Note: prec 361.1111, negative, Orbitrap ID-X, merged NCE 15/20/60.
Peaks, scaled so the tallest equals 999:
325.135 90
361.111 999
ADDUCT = [M+Cl]-
NEUTRAL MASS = 326.1431
FORMULA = C19H19FN2O2
SMILES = O=C1CC(NC(=O)CCc2ccccc2)CN1c1ccc(F)cc1
